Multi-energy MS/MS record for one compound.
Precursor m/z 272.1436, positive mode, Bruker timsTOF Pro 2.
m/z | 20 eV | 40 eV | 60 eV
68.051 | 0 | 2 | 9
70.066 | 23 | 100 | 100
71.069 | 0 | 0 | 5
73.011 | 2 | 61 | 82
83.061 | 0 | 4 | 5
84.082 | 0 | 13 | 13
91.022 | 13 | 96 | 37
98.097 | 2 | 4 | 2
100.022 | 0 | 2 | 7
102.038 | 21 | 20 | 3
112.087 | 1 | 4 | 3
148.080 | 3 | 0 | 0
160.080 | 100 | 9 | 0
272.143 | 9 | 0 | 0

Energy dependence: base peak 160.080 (C7H14NOS+) at low CE -> 70.066 (C4H8N+) at high CE.
{"adduct": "[M+H]+", "fragments": "160.080 C7H14NOS+, 102.038 C4H8NS+, 91.022 C3H7OS+, 84.082 C5H10N+, 73.011 C3H5S+, 70.066 C4H8N+", "formula": "C12H21N3O2S", "smiles": "CCCc1nc(CN2CC(C)S(=O)C(C)C2)no1"}
